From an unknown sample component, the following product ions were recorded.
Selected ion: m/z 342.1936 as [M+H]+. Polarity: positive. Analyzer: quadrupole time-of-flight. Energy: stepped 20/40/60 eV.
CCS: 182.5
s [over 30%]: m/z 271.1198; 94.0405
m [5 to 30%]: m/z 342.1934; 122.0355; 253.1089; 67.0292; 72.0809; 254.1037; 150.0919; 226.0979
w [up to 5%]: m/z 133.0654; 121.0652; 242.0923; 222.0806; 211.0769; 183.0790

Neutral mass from [M+H]+: 342.1936 - 1.0073 = 341.1863 Da.
31 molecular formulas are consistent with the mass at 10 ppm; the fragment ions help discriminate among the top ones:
C16H28N3O3P -1.5 ppm, 96%
C18H23N5O2 +3.4 ppm, 100%
C13H24ClN9 +5.9 ppm, 99%
Fragment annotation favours C18H23N5O2, with a +3.4 ppm error and RDBE of 10.
The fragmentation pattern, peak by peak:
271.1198 C14H15N4O2+, loss of pyrrolidine (C4H9N)
253.1089 C14H13N4O+, loss of C4H11NO
122.0355 C5H4N3O+, loss of C13H20N2O
94.0405 C4H4N3+, loss of C14H20N2O2
72.0809 C4H10N+, loss of C14H14N4O2
Which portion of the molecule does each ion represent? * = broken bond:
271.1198 *C(CNC(=O)c1nccnc1N)c1cccc(OC)c1
122.0355 *C(=O)c1nccnc1N
94.0405 *c1nccnc1N
72.0809 *N1CCCC1
Hence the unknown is COc1cccc(C(CNC(=O)c2nccnc2N)N2CCCC2)c1, corresponding to C18H23N5O2.
Can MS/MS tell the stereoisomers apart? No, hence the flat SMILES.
